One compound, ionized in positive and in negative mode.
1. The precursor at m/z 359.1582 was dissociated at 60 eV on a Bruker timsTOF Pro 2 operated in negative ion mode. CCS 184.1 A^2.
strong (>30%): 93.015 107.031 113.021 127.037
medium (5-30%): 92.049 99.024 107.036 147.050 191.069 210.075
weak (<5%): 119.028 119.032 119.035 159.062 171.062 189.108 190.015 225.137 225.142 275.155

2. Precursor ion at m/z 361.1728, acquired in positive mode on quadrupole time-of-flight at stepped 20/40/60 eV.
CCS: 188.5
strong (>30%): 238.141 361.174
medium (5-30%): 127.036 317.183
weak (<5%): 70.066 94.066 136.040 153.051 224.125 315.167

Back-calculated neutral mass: 360.1655 from 359.1582 as [M-H]-; 360.1655 from 361.1728 as [M+H]+.
FORMULA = C20H22F2N2O2
FRAGMENTS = from the [M-H]- precursor, 127.037 C7H5F2-; 113.021 C6H3F2-; 107.031 C7H4F-; 99.024 C8H3-; 93.015 C6H2F-
SMILES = O=C(O)c1cccnc1CN1CCC(CCc2ccc(F)cc2F)CC1
